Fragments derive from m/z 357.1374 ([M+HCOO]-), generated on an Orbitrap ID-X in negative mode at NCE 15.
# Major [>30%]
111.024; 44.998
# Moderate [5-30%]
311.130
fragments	311.130 C17H16FN4O-
formula	C17H17FN4O
rdbe	11
groups	benzene ring; pyrazole; aryl fluoride
smiles	Fc1ccc(OCCNc2nccn3nc(C4CC4)cc23)cc1
name	2-cyclopropyl-N-[2-(4-fluorophenoxy)ethyl]pyrazolo[1,5-a]pyrazin-4-amine
